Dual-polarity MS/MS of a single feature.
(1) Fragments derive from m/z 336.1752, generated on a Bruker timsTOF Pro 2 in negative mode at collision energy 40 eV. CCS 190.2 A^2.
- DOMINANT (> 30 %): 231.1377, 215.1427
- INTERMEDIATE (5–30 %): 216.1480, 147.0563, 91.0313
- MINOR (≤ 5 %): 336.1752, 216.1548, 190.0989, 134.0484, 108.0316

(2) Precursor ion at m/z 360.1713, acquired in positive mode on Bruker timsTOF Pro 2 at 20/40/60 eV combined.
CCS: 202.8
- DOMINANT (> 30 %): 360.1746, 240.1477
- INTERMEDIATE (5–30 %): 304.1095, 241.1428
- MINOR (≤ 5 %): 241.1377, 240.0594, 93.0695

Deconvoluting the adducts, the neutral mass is 337.1825 from 336.1752 as [M-H]-, 337.1821 from 360.1713 as [M+Na]+.
Question: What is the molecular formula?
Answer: C17H27N3O2S
Question: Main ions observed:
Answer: from the [M+Na]+ precursor, 304.1095 C13H19N3NaO2S+, 240.1477 C13H19N3Na+
Question: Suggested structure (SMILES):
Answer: C(C)(C)(C)S(=O)(=O)c1ccc(NC2CCN(CC=C)CC2)cn1
Question: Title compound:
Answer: 6-(2-methylpropane-2-sulfonyl)-N-[1-(prop-2-en-1-yl)piperidin-4-yl]pyridin-3-amine
